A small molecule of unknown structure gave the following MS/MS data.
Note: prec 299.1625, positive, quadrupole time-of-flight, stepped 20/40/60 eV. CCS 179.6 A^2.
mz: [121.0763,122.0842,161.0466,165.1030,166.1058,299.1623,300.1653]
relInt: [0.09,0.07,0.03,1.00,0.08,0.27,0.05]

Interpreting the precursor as [M+H]+ gives M = 299.1625 - 1.0073, i.e. 298.1552 Da.
Mass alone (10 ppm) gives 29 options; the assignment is C15H18N6O, error +3.4 ppm, RDBE 10.
Major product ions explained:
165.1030 C9H13N2O+, loss of C6H6N4
122.0842 C7H10N2+, loss of C8H9N4O
121.0763 C7H9N2+, loss of C8H10N4O
Possible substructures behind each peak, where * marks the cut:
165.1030 *C(=O)c1cc(C(C)(C)C)nn1C
Conclusion: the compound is Cn1nc(C(C)(C)C)cc1C(=O)Nc1ccnc2ccnn12, formula C15H18N6O.
